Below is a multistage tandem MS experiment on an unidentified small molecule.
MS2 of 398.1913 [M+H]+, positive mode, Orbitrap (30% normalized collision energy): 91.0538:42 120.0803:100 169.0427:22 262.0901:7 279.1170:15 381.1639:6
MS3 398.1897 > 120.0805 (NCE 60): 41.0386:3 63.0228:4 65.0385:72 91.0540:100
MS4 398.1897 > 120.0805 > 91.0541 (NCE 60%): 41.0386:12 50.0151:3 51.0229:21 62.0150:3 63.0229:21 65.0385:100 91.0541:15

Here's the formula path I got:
C22H28N3O2S+ -(C14H18N2O2S)-> C8H10N+ -(CH3N)-> C7H7+
Neutral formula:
C22H27N3O2S
Annotation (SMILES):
NC(=O)c1c(NC(=O)C2CCCCC2)sc2c1CCN(Cc1ccccc1)C2
